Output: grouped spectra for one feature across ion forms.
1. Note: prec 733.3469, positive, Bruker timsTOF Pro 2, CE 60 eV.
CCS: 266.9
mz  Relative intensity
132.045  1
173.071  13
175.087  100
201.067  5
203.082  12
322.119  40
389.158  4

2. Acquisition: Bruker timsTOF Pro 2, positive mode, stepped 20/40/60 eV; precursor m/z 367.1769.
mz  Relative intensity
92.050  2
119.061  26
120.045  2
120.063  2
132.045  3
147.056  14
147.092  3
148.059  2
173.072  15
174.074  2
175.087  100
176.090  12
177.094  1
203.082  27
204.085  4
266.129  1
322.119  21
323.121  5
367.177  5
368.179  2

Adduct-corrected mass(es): 366.1698 from 733.3469 as [2M+H]+, 366.1696 from 367.1769 as [M+H]+.
Formula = C20H22N4O3
Fragments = from the [2M+H]+ precursor, 322.119 C18H16N3O3+; 203.082 C11H11N2O2+; 201.067 C11H9N2O2+; 175.087 C10H11N2O+; 173.071 C10H9N2O+
Smiles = CCNC(=O)c1cccc(NC(=O)Cn2c(=O)n(CC)c3ccccc32)c1
